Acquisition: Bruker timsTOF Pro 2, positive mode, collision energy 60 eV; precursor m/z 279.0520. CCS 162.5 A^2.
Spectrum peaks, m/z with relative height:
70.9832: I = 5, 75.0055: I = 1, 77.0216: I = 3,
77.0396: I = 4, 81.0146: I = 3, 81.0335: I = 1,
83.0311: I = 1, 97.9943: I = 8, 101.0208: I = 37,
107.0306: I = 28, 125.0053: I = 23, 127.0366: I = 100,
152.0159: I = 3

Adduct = [M+H]+
Neutral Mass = 278.0438
Precursor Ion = C12H9F2N4S+
Fragments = 152.0159 C5H4N4S+; 127.0366 C7H5F2+; 107.0306 C7H4F+; 77.0396 C6H5+
Diagnostic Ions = 77.0396 = phenyl
Formula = C12H8F2N4S
Rdbe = 10
Groups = thioether; benzene ring; imidazole; pyrimidine; aryl fluoride
Smiles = Fc1cc(F)cc(CSc2ncnc3[nH]cnc23)c1
